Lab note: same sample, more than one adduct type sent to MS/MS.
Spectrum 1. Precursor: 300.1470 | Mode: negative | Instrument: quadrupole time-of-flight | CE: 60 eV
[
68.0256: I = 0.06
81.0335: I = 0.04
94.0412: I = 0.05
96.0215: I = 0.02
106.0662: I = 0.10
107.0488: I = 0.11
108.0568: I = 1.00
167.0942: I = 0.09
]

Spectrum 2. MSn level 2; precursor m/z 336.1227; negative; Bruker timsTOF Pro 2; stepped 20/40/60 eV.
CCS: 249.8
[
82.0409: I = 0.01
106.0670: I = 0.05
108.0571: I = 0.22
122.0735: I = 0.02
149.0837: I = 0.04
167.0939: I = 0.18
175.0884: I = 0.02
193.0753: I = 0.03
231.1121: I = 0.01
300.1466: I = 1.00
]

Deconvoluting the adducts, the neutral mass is 301.1543 from 300.1470 as [M-H]-, 301.1533 from 336.1227 as [M+Cl]-.
1. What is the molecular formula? C15H19N5O2
2. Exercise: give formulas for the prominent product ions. from the [M-H]- precursor, 167.0942 C7H11N4O-; 108.0568 C5H6N3-; 106.0662 C7H8N-; 94.0412 C4H4N3-; 68.0256 C2H2N3-
3. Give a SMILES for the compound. O=C(NCC1CCC(c2ncn[nH]2)O1)c1[nH]ccc1C1CC1
4. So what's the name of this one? 3-cyclopropyl-N-{[(2R,5S)-5-(1H-1,2,4-triazol-5-yl)oxolan-2-yl]methyl}-1H-pyrrole-2-carboxamide
